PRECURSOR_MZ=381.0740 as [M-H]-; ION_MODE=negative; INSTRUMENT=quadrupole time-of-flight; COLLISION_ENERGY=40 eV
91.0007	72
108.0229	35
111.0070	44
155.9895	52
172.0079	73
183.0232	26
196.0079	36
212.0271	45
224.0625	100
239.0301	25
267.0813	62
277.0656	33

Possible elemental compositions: C14H17F3N2O5S (+0.7 ppm), C28H11FO (+4.9 ppm), C15H16F2N6S2 (-8.7 ppm), C13H19FN2O8S (-8.7 ppm); 190 CHNOPSFCl formulas within 10 ppm
Which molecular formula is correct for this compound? C14H17F3N2O5S
Major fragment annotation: 267.0813 C12H15N2O3S-, 172.0079 C6H6NO3S-, 91.0007 C3HF2O-
Which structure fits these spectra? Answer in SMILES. C1(C)(C)CN(c2ccc(S(N)(=O)=O)cc2C(=O)O)CC(C(F)(F)F)O1
